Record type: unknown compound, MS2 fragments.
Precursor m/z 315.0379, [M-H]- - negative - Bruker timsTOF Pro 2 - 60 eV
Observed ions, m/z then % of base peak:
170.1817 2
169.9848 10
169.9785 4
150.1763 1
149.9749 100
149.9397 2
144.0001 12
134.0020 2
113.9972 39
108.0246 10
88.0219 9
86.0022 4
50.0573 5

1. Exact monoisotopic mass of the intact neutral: 316.0449
2. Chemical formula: C13H14ClFN2O2S
3. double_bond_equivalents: 7
4. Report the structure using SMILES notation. C1(N(C)C(=O)C(=O)Nc2ccc(F)cc2Cl)CCSC1
